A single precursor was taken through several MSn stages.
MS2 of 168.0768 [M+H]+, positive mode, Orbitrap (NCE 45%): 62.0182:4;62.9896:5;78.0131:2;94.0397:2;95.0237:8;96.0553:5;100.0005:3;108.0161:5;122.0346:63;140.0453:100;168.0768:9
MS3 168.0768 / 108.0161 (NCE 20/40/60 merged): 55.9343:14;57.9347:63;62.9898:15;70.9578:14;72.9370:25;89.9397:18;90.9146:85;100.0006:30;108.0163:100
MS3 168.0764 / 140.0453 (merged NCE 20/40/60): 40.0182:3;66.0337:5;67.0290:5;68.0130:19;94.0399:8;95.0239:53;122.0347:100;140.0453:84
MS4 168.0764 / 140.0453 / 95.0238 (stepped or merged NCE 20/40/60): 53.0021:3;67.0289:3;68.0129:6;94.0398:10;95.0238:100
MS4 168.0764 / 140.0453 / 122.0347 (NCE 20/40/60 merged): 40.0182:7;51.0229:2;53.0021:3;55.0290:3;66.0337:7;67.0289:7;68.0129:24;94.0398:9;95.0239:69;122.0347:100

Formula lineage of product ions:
C7H10N3O2+, minus C2H4 gives C5H6N3O2+, minus CH3NO gives C4H3N2O+
C7H10N3O2+, minus C2H4 gives C5H6N3O2+, minus H2O gives C5H4N3O+
Formula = C7H9N3O2
Smiles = O=C(O)c1cnn2c1NCCC2
